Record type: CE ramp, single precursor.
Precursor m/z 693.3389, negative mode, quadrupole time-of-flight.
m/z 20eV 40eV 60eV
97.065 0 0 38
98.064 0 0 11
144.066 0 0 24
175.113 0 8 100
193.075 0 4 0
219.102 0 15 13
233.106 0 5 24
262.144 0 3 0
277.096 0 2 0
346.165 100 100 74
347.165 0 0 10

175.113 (C12H15O-) becomes the base peak at high energy, while 346.165 (C19H24NO5-) holds that role at low energy.
Determine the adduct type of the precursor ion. [2M-H]-
Determine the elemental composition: C19H25NO5
Enter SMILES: O=C(O)CC1CN(C(=O)C(OC2CCCC2)c2ccccc2)CCO1
